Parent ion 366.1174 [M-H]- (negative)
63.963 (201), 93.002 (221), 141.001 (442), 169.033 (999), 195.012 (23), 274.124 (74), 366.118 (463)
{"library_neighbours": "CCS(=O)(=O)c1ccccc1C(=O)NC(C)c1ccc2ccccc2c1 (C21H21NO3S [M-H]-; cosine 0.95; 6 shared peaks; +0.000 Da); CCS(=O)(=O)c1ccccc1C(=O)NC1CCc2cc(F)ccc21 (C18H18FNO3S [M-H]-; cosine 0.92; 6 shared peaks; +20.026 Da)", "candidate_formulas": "C21H21NO3S (+1.3 ppm), C15H22N5O2PS (+4.1 ppm), C8H21ClF3N9S (-9.4 ppm); 90 CHNOPSFCl formulas within 10 ppm", "formula": "C21H21NO3S", "smiles": "CCS(=O)(=O)c1ccccc1C(=O)NC(C)c1cccc2ccccc12", "instrument": "Bruker timsTOF Pro 2", "collision_energy": "stepped 20/40/60 eV", "ccs": "187.6"}
